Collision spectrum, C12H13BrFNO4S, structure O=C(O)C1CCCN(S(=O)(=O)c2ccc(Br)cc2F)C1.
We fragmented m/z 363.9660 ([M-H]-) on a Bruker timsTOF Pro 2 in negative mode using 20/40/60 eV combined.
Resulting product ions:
medium (5-30%)	78.9172 [Br-]	218.9121 [C6H4BrO2S-]	219.9168	299.9691 [C11H11BrNO2S-]	343.9596 [C12H11BrNO4S-]
strong (>30%)	319.9755 [C11H12BrFNO2S-]
